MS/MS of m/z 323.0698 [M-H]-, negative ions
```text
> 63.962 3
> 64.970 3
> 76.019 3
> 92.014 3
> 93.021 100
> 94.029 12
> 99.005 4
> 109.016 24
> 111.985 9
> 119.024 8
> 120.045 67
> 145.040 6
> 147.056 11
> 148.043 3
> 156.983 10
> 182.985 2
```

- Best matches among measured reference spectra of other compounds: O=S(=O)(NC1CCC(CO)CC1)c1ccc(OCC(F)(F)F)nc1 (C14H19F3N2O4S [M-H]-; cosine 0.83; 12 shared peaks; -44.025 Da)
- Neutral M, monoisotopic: 324.0755
- Formulas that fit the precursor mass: C13H22FO2PS2 (-3.7 ppm), C12H15F3N2O3S (+4.7 ppm), C16H18Cl2N2O (-7.8 ppm), C9H13F5N2O5 (+8.1 ppm); 83 CHNOPSFCl formulas within 10 ppm
- Composition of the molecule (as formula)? C12H15F3N2O3S
- formula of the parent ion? C12H14F3N2O3S-
- Can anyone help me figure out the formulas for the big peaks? 156.983 C5H3NO3S-, 148.043 C5H10NO2S-, 94.029 C5H4NO-, 93.021 C5H3NO-, 92.014 C5H2NO-
- Molecule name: N-cyclopentyl-6-(2,2,2-trifluoroethoxy)pyridine-3-sulfonamide
- Can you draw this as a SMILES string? O=S(=O)(NC1CCCC1)c1ccc(OCC(F)(F)F)nc1
- Instrument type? Bruker timsTOF Pro 2
- Collision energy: 60 eV
- Collision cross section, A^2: 171.9
